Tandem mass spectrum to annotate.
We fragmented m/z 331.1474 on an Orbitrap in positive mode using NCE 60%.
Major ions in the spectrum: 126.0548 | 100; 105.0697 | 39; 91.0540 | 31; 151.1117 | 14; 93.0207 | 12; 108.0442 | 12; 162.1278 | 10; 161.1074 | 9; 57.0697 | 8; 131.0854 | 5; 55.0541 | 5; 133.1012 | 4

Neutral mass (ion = [M+H]+): 331.1474 - 1.0073 = 330.1401 Da.
Entry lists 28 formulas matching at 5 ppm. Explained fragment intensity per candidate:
C18H22N2O2S -0.2 ppm, 100%
C10H18N8O5 +0.3 ppm, 96%
C15H20F2N2O4 +3.1 ppm, 100%
C15H23FN2O3S -3.7 ppm, 100%
C18H22N2O2S or C15H20F2N2O4? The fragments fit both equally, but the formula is C18H22N2O2S (-0.2 ppm, RDBE 9).
With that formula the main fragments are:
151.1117 C10H15O+, loss of C8H8N2OS
108.0442 C6H6NO+, loss of C12H17NOS
105.0697 C8H9+, loss of C10H14N2O2S
93.0207 C5H3NO+, loss of C13H20NOS
57.0697 C4H9+, loss of C14H14N2O2S; butyl cation
Substructures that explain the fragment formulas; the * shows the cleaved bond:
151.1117 *Oc1cccc(C(C)(C)C)c1
108.0442 *c1cccc(OC)n1
93.0207 *Oc1cccc(*)n1
57.0697 *C(C)(C)C
Thus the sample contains Pyributicarb (C18H22N2O2S), drawn as n1c(OC)cccc1N(C)C(=S)Oc1cccc(C(C)(C)C)c1.
Which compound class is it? Benzenoids > Benzene and substituted derivatives > Phenylpropanes
